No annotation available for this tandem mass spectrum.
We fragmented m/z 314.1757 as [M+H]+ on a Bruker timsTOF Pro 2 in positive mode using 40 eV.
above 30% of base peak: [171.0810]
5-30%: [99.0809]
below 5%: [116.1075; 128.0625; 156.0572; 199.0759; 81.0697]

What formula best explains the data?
C19H23NO3
What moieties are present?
amide, methoxy, benzene ring
What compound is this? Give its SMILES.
COc1ccc2cccc(CC(=O)NC3(C)CCCOC3)c2c1
Identify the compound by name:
2-(7-methoxynaphthalen-1-yl)-N-(3-methyloxan-3-yl)acetamide
